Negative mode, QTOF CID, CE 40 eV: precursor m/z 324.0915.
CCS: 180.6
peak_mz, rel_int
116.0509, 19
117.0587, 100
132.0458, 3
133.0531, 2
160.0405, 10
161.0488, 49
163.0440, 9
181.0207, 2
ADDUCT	[M-H]-
FORMULA	C15H19NO5S
SMILES	COC1(CS(=O)(=O)N2CCc3cc(C(=O)O)ccc32)CCC1
